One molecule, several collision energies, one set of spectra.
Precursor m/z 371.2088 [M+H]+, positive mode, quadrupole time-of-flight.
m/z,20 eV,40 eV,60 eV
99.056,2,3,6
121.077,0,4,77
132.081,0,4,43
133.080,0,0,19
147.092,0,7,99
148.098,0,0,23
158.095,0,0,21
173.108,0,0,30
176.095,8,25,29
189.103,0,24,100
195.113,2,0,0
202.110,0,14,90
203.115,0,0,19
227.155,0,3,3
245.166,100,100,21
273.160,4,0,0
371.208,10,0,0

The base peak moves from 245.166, C15H21N2O+, at the lowest energy to 189.103, C11H13N2O+, at the highest.
Question: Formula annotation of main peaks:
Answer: 245.166 C15H21N2O+, 202.110 C12H14N2O+, 189.103 C11H13N2O+, 176.095 C10H12N2O+, 173.108 C11H13N2+, 158.095 C11H12N+, 147.092 C9H11N2+, 132.081 C9H10N+
Question: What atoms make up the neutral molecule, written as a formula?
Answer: C20H26N4O3
Question: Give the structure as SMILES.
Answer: CCCCC(Nc1ccc2c(c1)CCCC(=O)N2)C(=O)Nc1cc(C)on1
